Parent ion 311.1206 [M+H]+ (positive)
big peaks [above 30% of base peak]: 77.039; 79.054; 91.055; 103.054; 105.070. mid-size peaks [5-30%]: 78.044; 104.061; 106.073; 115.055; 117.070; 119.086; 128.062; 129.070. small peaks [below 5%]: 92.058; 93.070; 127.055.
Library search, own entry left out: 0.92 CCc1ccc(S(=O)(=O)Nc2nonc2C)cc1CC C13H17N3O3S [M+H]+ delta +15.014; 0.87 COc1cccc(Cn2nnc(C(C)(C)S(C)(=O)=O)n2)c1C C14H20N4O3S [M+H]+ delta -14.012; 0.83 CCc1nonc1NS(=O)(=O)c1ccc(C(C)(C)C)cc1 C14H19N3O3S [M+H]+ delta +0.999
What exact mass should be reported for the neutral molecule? 310.1129
Candidate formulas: C15H16F2N2O3 (+1.4 ppm), C20H19ClO (+2.8 ppm), C13H13F3N6 (-6.6 ppm), C10H19FN4O4S (+7.2 ppm), C15H16F6 (-7.4 ppm); 44 CHNOPSFCl formulas within 10 ppm
Proposed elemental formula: C15H16F2N2O3
MS2 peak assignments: 128.062 C10H8+, 119.086 C9H11+, 117.070 C9H9+, 105.070 C8H9+, 103.054 C8H7+, 91.055 C7H7+, 79.054 C6H7+, 77.039 C6H5+
Functional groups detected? amide, benzene ring
Structure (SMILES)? Cc1cccc(CCC(=O)Nc2c(OC(F)F)noc2C)c1
Which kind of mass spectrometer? Bruker timsTOF Pro 2
Which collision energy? 60 eV
CCS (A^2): 166.3
